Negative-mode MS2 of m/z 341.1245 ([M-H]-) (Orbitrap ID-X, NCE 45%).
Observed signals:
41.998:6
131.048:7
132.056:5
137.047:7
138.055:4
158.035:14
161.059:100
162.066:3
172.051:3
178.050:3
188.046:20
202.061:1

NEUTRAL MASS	342.1328
PRECURSOR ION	C17H17N4O4-
FRAGMENTS	188.046 C9H6N3O2-, 161.059 C8H7N3O-, 158.035 C8H4N3O-, 138.055 C7H8NO2-, 132.056 C7H6N3-, 131.048 C7H5N3-, 41.998 CNO-
DIAGNOSTIC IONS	41.998 = cyanate
FORMULA	C17H18N4O4
RDBE	11
GROUPS	amide; alcohol; benzene ring; pyridine; imidazole
SMILES	Cc1cc(=O)c(OCC(=O)Nc2ccc3nc(CO)[nH]c3c2)cn1C
